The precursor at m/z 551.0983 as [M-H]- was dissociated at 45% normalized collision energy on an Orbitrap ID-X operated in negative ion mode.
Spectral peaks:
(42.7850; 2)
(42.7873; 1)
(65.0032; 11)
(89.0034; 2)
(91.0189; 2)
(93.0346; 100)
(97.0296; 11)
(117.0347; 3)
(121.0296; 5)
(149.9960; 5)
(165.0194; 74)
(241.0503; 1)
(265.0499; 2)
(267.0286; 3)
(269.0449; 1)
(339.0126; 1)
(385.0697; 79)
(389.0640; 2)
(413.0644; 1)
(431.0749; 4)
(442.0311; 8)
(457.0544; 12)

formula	C31H20O10
fragments	457.0544 C25H13O9-, 442.0311 C24H10O9-, 93.0346 C6H5O-
class	Flavonoids / Biflavonoids and polyflavonoids
groups	phenol, methoxy, benzene ring
smiles	COc1cc(O)c2c(=O)c(-c3c(O)cc(O)c4c(=O)cc(-c5ccc(O)cc5)oc34)c(-c3ccc(O)cc3)oc2c1
name	3-[5,7-dihydroxy-2-(4-hydroxyphenyl)-4-oxochromen-8-yl]-5-hydroxy-2-(4-hydroxyphenyl)-7-methoxychromen-4-one
